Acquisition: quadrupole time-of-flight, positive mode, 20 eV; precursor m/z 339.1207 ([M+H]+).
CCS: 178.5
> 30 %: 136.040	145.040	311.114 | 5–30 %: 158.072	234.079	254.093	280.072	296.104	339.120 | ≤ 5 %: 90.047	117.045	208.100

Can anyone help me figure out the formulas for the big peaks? 208.100 C14H12N2+, 145.040 C8H5N2O+, 136.040 C7H6NO2+
Q: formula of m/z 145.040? C8H5N2O+
Precursor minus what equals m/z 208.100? C2H3N4O3
Formula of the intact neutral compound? C16H14N6O3
Unsaturation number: 13
What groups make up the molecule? amide; nitro; benzene ring
Tentative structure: CN(Cc1cccc([N+](=O)[O-])c1)C(=O)c1cccc(-n2cnnn2)c1
